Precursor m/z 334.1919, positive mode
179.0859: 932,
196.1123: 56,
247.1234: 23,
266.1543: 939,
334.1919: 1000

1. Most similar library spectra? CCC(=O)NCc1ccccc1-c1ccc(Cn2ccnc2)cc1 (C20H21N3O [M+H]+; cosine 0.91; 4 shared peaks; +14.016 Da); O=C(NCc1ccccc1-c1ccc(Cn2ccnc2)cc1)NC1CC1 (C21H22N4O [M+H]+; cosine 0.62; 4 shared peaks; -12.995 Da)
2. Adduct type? [M+H]+
3. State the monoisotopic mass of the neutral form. 333.1841
4. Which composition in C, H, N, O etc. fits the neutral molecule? C21H23N3O
5. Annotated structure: CC(C)C(=O)NCc1ccccc1-c1ccc(Cn2ccnc2)cc1
6. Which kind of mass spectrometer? Bruker timsTOF Pro 2
7. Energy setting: 20 eV
8. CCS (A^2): 178.9
